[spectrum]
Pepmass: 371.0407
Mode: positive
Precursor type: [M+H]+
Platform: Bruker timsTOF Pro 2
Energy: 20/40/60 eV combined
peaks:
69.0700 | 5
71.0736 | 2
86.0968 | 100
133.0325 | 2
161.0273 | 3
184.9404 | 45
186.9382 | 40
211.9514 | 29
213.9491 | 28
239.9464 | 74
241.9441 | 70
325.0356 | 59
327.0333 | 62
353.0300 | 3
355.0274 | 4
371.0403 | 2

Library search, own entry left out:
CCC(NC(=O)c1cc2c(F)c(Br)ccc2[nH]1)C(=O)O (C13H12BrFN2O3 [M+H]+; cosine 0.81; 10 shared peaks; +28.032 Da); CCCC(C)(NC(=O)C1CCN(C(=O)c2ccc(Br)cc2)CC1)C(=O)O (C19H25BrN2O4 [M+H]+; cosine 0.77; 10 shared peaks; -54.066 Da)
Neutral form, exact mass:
370.0328
Chemical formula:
C15H16BrFN2O3
Which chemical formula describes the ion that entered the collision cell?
C15H17BrFN2O3+
Write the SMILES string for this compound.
CC(C)(C)C(NC(=O)c1cc2c(F)cc(Br)cc2[nH]1)C(=O)O
